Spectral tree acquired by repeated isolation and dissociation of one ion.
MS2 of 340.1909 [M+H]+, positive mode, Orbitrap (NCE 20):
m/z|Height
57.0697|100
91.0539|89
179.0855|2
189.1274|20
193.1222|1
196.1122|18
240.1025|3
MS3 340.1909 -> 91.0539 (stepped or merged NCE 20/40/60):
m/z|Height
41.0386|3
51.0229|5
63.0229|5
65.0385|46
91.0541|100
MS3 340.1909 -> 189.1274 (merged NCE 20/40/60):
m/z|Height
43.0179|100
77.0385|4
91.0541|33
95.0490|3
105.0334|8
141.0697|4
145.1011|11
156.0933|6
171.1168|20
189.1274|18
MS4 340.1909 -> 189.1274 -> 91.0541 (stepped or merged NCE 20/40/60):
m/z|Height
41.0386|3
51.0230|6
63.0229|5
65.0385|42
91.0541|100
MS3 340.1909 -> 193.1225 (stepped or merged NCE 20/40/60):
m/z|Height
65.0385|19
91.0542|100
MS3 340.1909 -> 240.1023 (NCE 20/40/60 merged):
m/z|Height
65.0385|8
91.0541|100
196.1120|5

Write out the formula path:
C21H26NO3+ -(C14H19NO3)-> C7H7+
C21H26NO3+ -(C8H9NO2)-> C13H17O+ -(C6H10O)-> C7H7+
C21H26NO3+ -(C6H12O)-> C15H14NO2+
1. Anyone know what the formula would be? C21H25NO3
2. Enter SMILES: CC(C)(C)C(=O)CC(NC(=O)OCc1ccccc1)c1ccccc1
